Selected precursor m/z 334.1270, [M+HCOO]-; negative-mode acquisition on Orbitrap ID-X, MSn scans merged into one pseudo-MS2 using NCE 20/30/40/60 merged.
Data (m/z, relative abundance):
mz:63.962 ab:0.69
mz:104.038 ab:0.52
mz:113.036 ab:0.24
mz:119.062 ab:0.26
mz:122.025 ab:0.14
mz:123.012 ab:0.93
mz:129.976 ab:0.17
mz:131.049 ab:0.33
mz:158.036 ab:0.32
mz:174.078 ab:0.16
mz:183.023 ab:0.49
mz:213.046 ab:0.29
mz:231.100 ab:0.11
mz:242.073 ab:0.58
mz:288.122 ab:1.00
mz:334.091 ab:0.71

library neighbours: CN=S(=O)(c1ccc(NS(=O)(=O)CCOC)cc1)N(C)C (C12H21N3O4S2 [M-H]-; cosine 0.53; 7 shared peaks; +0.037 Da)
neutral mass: 289.1287
formula: C12H15N7O2
smiles: Cn1nnnc1-c1cccc(NC(=O)CNC(=O)CN)c1
